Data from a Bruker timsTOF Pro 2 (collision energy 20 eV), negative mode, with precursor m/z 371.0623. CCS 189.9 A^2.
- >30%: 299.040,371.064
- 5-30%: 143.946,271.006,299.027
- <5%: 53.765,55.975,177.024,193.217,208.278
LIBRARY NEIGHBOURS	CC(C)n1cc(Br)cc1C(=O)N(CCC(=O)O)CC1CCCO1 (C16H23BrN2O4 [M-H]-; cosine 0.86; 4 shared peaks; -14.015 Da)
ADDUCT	[M-H]-
NEUTRAL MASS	372.0685
FORMULA	C15H21BrN2O4
SMILES	CCn1cc(Br)cc1C(=O)N(CCC(=O)O)CC1CCCO1
